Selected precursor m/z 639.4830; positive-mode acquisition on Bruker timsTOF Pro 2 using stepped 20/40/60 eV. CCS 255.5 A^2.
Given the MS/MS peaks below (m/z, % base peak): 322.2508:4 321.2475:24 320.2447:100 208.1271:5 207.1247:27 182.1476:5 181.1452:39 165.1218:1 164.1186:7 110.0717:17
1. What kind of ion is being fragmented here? [2M+H]+
2. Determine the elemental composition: C17H29N5O
3. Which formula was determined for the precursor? C34H59N10O2+
4. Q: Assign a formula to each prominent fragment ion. 320.2447 C17H30N5O+; 207.1247 C10H15N4O+; 181.1452 C9H17N4+
5. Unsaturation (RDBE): 6
6. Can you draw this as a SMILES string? CCC1(CNC(=O)NC(c2nnc3n2CCC3)C(C)C)CCC1
